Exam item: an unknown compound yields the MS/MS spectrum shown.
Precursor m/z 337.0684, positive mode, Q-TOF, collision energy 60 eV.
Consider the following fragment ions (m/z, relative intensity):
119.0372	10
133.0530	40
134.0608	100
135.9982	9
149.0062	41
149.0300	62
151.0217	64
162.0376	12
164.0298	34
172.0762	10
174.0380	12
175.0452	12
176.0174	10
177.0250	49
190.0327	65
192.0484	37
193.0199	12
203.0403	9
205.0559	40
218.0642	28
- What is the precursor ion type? [M+H]+
- Determine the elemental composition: C15H16N2O3S2
- Proposed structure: COc1ccc(-c2ncc(C(=O)N3CCS(=O)CC3)s2)cc1
- Known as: 4-[2-(4-methoxyphenyl)-1,3-thiazole-5-carbonyl]-1lambda4-thiomorpholin-1-one
